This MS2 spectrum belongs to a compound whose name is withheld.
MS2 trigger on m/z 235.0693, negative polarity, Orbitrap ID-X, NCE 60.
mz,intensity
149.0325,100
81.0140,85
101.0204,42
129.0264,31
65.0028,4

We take [M-H]-, so the intact neutral weighs 235.0693 + 1.0073 = 236.0766 Da.
Entry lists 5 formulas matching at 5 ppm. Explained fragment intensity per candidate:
C7H16N4OS2 +0.1 ppm, 51%
C12H10F2N2O +1.9 ppm, 62%
C9H11F3N2O2 -2.9 ppm, 100%
The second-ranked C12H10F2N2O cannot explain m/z 149.0325, whereas C9H11F3N2O2 assigns it as C5H4F3N2-.
The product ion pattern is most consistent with C9H11F3N2O2 (mass error -2.9 ppm, RDBE 4).
So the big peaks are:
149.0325 C5H4F3N2-, loss of C4H6O2
129.0264 C5H3F2N2-, loss of C4H7FO2
Observed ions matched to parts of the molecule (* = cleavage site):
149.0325 *n1nc(C(F)(F)F)cc1C
Identified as Cc1cc(C(F)(F)F)nn1CC(C)C(=O)O (molecular formula C9H11F3N2O2).
